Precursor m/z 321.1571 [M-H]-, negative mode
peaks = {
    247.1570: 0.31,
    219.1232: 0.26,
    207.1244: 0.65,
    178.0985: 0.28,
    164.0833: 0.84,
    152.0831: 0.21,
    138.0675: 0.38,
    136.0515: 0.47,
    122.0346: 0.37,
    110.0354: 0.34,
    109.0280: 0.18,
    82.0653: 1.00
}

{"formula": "C15H22N4O4", "fragments": "207.1244 C10H15N4O-; 164.0833 C8H10N3O-; 138.0675 C6H8N3O-; 136.0515 C6H6N3O-; 82.0653 C5H8N-", "name": "3-[4-(6-ethoxypyrimidin-4-yl)piperazin-1-yl]oxolane-3-carboxylic acid", "smiles": "CCOc1cc(N2CCN(C3(C(=O)O)CCOC3)CC2)ncn1", "instrument": "Bruker timsTOF Pro 2", "collision_energy": "40 eV", "ccs": "209.3"}
